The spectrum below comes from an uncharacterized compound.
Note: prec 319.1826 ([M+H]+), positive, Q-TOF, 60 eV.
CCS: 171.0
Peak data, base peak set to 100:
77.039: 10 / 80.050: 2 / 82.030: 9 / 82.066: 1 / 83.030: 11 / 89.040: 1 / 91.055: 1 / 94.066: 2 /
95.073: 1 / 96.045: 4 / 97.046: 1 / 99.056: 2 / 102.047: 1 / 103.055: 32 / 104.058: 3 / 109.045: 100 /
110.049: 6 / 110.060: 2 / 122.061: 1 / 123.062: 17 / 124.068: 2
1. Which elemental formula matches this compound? C18H23FN2O2
2. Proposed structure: CCC(CC)c1cc(CNC(=O)CCc2ccc(F)cc2)on1
